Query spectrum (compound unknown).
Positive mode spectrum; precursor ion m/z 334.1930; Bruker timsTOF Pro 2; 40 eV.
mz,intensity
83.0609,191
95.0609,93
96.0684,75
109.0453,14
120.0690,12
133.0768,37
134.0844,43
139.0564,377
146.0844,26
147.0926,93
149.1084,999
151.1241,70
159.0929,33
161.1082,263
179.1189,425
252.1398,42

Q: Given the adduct [M+H]+, what is the neutral mass? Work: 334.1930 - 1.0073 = 333.1857 Da.
Formula: C18H24FN3O2, +1.4 ppm, RDBE 8 (one of 25 candidates at 10 ppm).
Product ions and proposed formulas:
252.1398 C14H19FNO2+, loss of C4H6N2
139.0564 C8H8FO+, loss of C10H17N3O
134.0844 C8H10N2+, loss of C10H15FNO2
96.0684 C5H8N2+, loss of C13H17FNO2
95.0609 C5H7N2+, loss of C13H18FNO2
83.0609 C4H7N2+, loss of C14H18FNO2
Which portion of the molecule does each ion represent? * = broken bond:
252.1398 *C(NCc1cccc(OC)c1F)C1CCOCC1
139.0564 *Cc1cccc(OC)c1F
96.0684 *C(*)c1nccn1C
95.0609 *C(*)c1nccn1C
The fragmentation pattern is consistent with C1COCCC1C(NCc1cccc(OC)c1F)c1nccn1C, formula C18H24FN3O2.
